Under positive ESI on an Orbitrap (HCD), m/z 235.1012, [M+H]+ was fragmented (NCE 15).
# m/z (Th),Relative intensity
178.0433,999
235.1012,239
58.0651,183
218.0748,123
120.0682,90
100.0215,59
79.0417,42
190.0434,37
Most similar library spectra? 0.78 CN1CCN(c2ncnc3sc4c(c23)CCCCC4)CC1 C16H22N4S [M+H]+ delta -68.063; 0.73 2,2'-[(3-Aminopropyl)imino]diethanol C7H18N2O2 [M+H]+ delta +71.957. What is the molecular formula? C11H14N4S. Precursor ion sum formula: C11H15N4S+. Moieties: pyridine. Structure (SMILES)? CC(=NNC(=S)N1CCC1)c1ccccn1.
